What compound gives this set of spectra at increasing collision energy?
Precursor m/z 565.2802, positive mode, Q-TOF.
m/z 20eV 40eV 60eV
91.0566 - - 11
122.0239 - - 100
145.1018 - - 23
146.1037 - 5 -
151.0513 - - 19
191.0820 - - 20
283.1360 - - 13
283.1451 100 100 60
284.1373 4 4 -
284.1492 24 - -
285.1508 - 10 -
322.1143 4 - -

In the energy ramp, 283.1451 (C17H19N2O2+) starts as the base peak and 122.0239 (C6H4NO2+) ends as it.
- PRECURSOR_TYPE: [2M+H]+
- Main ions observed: 283.1451 C17H19N2O2+; 191.0820 C10H11N2O2+; 151.0513 C7H7N2O2+; 145.1018 C11H13+; 122.0239 C6H4NO2+; 91.0566 C7H7+
- Give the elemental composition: C17H18N2O2
- Structure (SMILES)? O=C(c1cc[nH]c(=O)c1)N1CCCC1Cc1ccccc1
- Exam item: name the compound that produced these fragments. 4-(2-benzylpyrrolidine-1-carbonyl)-1,2-dihydropyridin-2-one
